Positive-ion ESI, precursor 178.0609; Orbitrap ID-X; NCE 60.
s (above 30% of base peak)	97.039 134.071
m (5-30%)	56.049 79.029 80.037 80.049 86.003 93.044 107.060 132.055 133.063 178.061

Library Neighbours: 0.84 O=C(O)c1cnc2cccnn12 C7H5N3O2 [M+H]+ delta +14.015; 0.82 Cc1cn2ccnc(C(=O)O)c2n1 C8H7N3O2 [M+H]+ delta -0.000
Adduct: [M+H]+
Candidate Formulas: C8H7N3O2 (-1.1 ppm)
Formula: C8H7N3O2
Fragments: 134.071 C7H8N3+; 133.063 C7H7N3+; 132.055 C7H6N3+
Smiles: Cc1nc2ncccn2c1C(=O)O
